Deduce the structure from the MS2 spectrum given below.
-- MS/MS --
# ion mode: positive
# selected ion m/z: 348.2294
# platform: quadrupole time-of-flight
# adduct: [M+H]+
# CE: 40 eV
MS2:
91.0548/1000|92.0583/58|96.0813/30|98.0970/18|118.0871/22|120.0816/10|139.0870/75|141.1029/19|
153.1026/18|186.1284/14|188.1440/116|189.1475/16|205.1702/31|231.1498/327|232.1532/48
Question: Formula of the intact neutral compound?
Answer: C19H29N3O3
Question: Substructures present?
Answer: alcohol; tertiary amine; urea; benzene ring; pyrrolidine
Question: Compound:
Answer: 1-[1-(1-benzylpyrrolidin-3-yl)ethyl]-3-{[3-(hydroxymethyl)oxetan-3-yl]methyl}urea
Question: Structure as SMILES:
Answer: CC(NC(=O)NCC1(CO)COC1)C1CCN(Cc2ccccc2)C1
